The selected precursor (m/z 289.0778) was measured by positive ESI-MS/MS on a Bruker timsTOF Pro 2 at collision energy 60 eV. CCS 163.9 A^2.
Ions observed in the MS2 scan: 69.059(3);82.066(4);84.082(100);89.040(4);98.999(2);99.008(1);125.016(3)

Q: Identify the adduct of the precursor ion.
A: [M+H]+
Q: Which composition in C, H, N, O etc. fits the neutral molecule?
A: C12H17ClN2O2S
Q: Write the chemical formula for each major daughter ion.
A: 89.040 C7H5+; 84.082 C5H10N+; 82.066 C5H8N+
Q: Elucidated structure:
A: Cc1ccc(S(=O)(=O)NC2CCCNC2)c(Cl)c1
